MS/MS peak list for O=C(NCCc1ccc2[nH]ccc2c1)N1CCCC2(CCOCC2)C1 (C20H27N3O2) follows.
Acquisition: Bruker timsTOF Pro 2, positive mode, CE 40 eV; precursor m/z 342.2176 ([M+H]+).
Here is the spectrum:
182.1180:44 164.1079:24 156.1392:49 152.1078:64 144.0816:100 138.0926:29 136.1126:23 121.1023:23 110.0971:85 97.0655:28 95.0864:28 93.0706:53
CCS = 179.0
